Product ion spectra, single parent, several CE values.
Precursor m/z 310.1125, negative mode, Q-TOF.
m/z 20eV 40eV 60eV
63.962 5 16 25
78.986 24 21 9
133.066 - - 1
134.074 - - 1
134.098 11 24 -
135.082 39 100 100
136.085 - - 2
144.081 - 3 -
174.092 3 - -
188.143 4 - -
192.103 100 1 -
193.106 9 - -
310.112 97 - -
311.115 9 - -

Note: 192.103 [C11H14NO2-] is the top peak at low CE, replaced by 135.082 [C9H11O-] once the energy is high.
ADDUCT: [M-H]-
FRAGMENTS: 192.103 C11H14NO2-; 135.082 C9H11O-; 134.098 C9H12N-; 78.986 CH3O2S-; 63.962 O2S-
FORMULA: C15H21NO4S
SMILES: Cc1cc(C)c(OCC(=O)NC2CCS(=O)(=O)C2)c(C)c1
